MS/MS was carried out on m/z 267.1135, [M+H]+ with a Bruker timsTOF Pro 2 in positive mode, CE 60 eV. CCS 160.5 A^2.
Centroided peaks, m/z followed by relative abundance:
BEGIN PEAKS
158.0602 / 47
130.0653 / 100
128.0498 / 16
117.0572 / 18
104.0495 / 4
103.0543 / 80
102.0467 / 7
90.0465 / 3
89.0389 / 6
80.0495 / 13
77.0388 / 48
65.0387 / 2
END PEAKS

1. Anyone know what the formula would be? C16H14N2O2
2. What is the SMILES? Cc1[nH]c2ccccc2c1C(=O)Nc1ccccc1O
